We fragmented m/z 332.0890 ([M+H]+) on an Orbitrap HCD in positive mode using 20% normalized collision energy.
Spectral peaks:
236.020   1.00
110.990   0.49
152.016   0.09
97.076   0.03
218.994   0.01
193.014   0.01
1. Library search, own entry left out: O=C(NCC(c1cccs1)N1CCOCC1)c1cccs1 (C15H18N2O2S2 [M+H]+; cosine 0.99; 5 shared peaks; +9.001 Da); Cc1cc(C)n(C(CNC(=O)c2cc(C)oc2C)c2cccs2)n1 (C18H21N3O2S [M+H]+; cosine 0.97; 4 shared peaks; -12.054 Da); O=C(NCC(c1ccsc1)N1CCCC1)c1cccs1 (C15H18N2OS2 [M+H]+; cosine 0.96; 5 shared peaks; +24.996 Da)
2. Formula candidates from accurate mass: C16H17N3OS2 (+1.3 ppm), C21H11F2NO (+2.6 ppm), C13H15F6NS (-3.7 ppm), C14H22NO2PS2 (-3.7 ppm); 35 CHNOPSFCl formulas within 5 ppm
3. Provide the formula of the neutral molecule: C16H17N3OS2
4. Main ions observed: 236.020 C11H10NOS2+, 152.016 C7H6NOS+, 110.990 C5H3OS+
5. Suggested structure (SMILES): c1csc(C(CNC(=O)c2cccs2)n2nc(C)cc2C)c1
